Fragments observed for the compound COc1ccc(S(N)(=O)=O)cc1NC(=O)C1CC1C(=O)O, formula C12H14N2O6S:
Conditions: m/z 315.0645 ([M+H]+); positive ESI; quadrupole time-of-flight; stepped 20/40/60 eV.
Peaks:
Large (over 30%): m/z 188.0702, 218.0821, 232.0607, 234.0775, 280.0285
Medium (5 to 30%): m/z 113.0230, 140.0720, 160.0393, 174.0544, 178.0470, 180.0631, 190.0869
CCS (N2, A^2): 175.3
